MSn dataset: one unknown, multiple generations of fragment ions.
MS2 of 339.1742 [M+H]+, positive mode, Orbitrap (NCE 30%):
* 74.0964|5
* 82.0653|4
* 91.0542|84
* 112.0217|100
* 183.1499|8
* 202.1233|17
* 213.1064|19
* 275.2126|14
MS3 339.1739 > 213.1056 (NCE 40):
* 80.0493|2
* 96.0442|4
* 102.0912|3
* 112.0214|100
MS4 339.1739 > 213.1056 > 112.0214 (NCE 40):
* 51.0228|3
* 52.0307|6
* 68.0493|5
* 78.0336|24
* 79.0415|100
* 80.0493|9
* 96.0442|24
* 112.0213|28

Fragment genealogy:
C17H27N2O3S+ -(C7H10O2)-> C10H17N2OS+ -(C5H11NO)-> C5H6NS+
Question: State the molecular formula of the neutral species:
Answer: C17H26N2O3S
Question: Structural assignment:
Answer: CCN(CC)C(=O)C1CCN(S(=O)(=O)Cc2ccccc2)CC1
